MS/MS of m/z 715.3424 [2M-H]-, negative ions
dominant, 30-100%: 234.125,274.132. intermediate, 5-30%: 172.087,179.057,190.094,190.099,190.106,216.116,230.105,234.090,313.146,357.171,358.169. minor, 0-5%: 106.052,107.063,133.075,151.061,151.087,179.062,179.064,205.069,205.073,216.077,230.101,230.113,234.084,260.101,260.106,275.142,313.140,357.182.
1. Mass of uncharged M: 358.1753
2. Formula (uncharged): C17H22N6O3
3. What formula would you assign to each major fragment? 274.132 C13H16N5O2-; 234.125 C12H16N3O2-; 234.090 C11H12N3O3-; 230.105 C11H12N5O-; 216.116 C12H14N3O-; 190.099 C10H12N3O-; 179.057 C7H7N4O2-; 172.087 C10H10N3-
4. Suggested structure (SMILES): CC1Cc2c(C(=O)N3CCN(c4cnn(C)c4)C(=O)C3)n[nH]c2C(C)O1
5. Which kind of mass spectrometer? Bruker timsTOF Pro 2
6. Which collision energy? 60 eV
7. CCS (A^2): 262.7
